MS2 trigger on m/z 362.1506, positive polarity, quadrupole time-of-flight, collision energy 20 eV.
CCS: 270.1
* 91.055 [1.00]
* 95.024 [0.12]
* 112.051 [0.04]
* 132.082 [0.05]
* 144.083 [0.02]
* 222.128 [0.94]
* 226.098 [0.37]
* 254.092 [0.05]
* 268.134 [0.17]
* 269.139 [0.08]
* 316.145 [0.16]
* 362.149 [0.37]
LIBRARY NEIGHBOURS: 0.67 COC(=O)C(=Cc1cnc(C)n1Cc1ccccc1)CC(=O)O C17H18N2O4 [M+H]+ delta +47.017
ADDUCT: [M+H]+
FORMULA: C21H19N3O3
SMILES: N(C(=O)c1cnn(Cc2ccccc2)c1)C1(C(=O)O)Cc2ccccc2C1
